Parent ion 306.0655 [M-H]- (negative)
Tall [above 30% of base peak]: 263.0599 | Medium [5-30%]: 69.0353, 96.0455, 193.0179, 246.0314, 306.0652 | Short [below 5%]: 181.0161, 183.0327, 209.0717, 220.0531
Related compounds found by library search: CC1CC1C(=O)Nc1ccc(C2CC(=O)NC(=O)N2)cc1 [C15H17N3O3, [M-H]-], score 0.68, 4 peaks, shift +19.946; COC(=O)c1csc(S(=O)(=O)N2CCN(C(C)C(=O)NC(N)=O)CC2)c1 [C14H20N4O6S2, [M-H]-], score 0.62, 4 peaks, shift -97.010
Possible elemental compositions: C9H11F2N5O5 (-0.2 ppm), C14H14ClN3O3 (+1.3 ppm), C12H10FN5O4 (+3.6 ppm), C7H19ClFN5OS2 (+7.9 ppm); 61 CHNOPSFCl formulas within 10 ppm
Formula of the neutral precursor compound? C14H14ClN3O3
Major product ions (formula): 263.0599 C13H12ClN2O2-, 193.0179 C9H6ClN2O-, 183.0327 C8H8ClN2O-, 96.0455 C5H6NO-, 69.0353 C4H5O-
Which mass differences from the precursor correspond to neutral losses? CHNO (isocyanic acid) to 263.0599
Annotated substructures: amide; imide; aniline nitrogen; urea; benzene ring; furan; aryl chloride
Annotation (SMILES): NC(=O)NC(=O)CN(Cc1ccco1)c1ccc(Cl)cc1
Instrument: Bruker timsTOF Pro 2
CE: 20 eV
Collision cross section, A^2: 173.3
